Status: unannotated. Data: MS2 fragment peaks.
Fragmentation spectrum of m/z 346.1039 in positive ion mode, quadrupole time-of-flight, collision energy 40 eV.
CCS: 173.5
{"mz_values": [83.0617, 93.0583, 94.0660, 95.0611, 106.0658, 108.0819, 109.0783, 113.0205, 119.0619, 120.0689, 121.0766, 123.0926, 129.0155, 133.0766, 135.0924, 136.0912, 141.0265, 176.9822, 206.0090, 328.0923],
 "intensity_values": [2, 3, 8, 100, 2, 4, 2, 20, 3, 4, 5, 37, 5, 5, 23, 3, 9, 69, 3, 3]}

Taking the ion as [M+H]+, the neutral mass is 346.1039 - 1.0073 = 345.0966 Da.
Taking C14H17F2N3O3S from the 82 candidates at 10 ppm (+2.2 ppm error, RDBE 7).
The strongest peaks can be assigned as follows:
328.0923 C14H16F2N3O2S+, loss of water (H2O)
206.0090 C7H6F2NO2S+, loss of C7H12N2O
176.9822 C6H3F2O2S+, loss of C8H15N3O
121.0766 C7H9N2+, loss of C7H9F2NO3S
113.0205 C6H3F2+, loss of C8H15N3O3S
Fragmentation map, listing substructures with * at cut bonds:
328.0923 *CC(CNS(=O)(=O)c1cc(F)ccc1F)Cc1cnn(C)c1
206.0090 *CNS(=O)(=O)c1cc(F)ccc1F
176.9822 *S(=O)(=O)c1cc(F)ccc1F
113.0205 *c1cc(F)ccc1F
Final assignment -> 2,5-difluoro-N-{3-hydroxy-2-[(1-methyl-1H-pyrazol-4-yl)methyl]propyl}benzene-1-sulfonamide, C14H17F2N3O3S, Cn1cc(CC(CO)CNS(=O)(=O)c2cc(F)ccc2F)cn1
